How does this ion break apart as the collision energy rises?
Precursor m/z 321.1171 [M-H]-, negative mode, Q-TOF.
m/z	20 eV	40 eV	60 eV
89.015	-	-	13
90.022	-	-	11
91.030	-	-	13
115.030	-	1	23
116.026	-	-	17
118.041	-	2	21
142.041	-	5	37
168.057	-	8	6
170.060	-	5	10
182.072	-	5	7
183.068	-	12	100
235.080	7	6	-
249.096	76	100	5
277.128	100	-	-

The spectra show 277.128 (C14H15F2N4-) as the strongest signal at low energy, with 183.068 (C10H7N4-) taking its place at high energy.
- Can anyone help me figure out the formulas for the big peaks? 277.128 C14H15F2N4-; 249.096 C12H11F2N4-; 183.068 C10H7N4-; 115.030 C7H3N2-; 91.030 C5H3N2-; 90.022 C5H2N2-; 89.015 C5HN2-
- State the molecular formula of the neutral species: C15H16F2N4O2
- Tentative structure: c1(C=Cc2cnn(CC(F)F)c2)ncc(C(=O)O)c(C(C)C)n1
